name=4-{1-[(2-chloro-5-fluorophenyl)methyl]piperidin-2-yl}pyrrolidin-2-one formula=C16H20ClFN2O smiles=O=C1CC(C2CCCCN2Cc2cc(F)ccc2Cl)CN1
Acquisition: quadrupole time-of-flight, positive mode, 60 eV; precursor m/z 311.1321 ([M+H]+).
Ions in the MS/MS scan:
83.0301:3  107.0301:18(C7H4F+)  108.0372:11(C7H5F+)  116.9909:6  143.0066:100(C7H5ClF+)
